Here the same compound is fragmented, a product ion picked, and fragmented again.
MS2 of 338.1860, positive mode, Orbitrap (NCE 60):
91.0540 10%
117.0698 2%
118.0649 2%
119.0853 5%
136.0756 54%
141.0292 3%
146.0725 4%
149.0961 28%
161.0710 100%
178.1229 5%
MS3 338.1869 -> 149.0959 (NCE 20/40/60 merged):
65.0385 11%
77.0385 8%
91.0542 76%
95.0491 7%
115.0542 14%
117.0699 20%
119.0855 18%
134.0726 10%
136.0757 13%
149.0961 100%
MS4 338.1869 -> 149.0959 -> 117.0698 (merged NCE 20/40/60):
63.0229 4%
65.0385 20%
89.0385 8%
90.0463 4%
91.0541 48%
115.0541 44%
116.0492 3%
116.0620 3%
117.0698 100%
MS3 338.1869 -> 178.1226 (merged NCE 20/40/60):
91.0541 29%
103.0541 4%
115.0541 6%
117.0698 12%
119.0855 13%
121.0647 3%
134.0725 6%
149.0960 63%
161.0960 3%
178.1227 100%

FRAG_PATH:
C20H24N3O2+ -(C10H11N3O)-> C10H13O+ -(CH4O)-> C9H9+
C20H24N3O2+ -(C9H8N2O)-> C11H16NO+
ADDUCT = [M+H]+
FORMULA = C20H23N3O2
SMILES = COc1ccc2c(c1)CCN(C(=O)Nc1ccc3c(n1)CCC3)CC2
